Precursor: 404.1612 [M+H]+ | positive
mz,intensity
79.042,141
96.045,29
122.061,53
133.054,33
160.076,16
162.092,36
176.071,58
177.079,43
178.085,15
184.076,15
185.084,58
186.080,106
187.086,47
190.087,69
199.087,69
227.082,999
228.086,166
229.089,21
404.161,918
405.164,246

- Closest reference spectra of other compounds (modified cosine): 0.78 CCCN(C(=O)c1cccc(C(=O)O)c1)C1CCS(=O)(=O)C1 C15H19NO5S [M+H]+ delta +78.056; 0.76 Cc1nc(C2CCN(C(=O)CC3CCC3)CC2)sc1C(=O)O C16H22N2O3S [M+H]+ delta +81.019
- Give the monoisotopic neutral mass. 403.1532
- Which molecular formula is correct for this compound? C23H21N3O4
- Substructures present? amide, lactam, benzene ring, pyridine
- What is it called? 2-[4-(2-oxopyrrolidin-1-yl)phenoxy]-N-[4-(pyridin-4-yloxy)phenyl]acetamide
- Annotation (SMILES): O=C(COc1ccc(N2CCCC2=O)cc1)Nc1ccc(Oc2ccncc2)cc1
- Instrument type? Bruker timsTOF Pro 2
- Which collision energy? 20/40/60 eV combined
- CCS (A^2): 193.0
